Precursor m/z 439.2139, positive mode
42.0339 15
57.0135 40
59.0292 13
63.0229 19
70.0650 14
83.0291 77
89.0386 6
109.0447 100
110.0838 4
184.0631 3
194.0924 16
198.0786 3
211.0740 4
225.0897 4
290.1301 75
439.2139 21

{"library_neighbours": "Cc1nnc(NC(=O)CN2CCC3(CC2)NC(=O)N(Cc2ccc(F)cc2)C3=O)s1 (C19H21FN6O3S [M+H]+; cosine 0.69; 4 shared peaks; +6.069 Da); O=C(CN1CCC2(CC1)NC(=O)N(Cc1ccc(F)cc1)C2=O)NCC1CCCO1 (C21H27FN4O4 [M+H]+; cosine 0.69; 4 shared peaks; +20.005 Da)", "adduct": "[M+H]+", "formula": "C24H27FN4O3", "fragments": "290.1301 C15H17FN3O2+, 194.0924 C9H12N3O2+, 109.0447 C7H6F+, 63.0229 C5H3+, 42.0339 C2H4N+", "diagnostic_ions": "109.0447 = fluorobenzyl", "smiles": "C1CC2(CCN1CC(=O)NCCc1ccccc1)NC(=O)N(Cc1ccc(F)cc1)C2=O", "instrument": "Orbitrap ID-X, MSn scans merged into one pseudo-MS2", "collision_energy": "merged NCE 20/40/45/60"}
